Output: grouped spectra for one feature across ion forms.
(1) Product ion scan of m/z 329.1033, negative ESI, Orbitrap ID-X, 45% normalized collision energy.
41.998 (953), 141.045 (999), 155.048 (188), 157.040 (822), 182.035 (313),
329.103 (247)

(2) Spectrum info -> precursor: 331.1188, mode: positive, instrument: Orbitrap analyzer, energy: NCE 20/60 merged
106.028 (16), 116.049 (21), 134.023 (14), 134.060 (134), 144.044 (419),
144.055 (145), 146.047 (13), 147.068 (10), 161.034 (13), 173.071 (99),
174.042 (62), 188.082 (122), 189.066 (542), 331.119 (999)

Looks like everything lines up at 330.1106 from 329.1033 as [M-H]-; 330.1115 from 331.1188 as [M+H]+ neutral.
{"formula": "C19H14N4O2", "fragments": "from the [M-H]- precursor, 182.035 C10H4N3O-, 155.048 C9H5N3-", "smiles": "CCc1nc2cc(-c3noc(-c4cccc5[nH]ccc45)n3)ccc2o1"}
